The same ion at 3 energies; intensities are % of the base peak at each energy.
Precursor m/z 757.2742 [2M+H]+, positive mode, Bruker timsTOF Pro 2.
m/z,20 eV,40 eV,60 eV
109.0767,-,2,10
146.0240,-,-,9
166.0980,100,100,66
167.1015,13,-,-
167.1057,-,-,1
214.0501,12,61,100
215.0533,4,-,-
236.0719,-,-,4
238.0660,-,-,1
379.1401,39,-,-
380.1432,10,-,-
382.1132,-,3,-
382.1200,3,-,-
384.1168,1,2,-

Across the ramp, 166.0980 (C8H12N3O+) is the base peak at the low end and 214.0501 (C12H8NO3+) at the high end.
fragments	379.1401 C20H19N4O4+, 214.0501 C12H8NO3+, 166.0980 C8H12N3O+, 109.0767 C6H9N2+
formula	C20H18N4O4
smiles	CNC(=O)Nc1ccc(NC(=O)c2ccccc2NC(=O)c2ccco2)cc1
